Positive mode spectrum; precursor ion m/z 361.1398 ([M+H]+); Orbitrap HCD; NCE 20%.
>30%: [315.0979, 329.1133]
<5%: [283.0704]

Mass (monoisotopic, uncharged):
360.1321
Neutral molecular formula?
C18H20N2O6
Molecular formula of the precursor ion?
C18H21N2O6+
Determine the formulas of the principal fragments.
329.1133 C17H17N2O5+, 315.0979 C16H15N2O5+, 283.0704 C15H11N2O4+
Groups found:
ester, methoxy, nitro, benzene ring
SMILES:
CCOC(=O)C1=C(C)NC(C)=C(C(=O)OC)C1c1cccc([N+](=O)[O-])c1
What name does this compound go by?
nitrendipine
